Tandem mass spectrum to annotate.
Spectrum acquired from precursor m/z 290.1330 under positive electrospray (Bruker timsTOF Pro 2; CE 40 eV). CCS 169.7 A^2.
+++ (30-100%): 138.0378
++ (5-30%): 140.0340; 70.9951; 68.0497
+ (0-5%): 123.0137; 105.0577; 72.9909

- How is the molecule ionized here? [M+H]+
- Elemental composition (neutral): C15H19N3OS
- Write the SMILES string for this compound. CC(C)(C)c1ccc(=O)n(Cc2csc(C3CC3)n2)n1
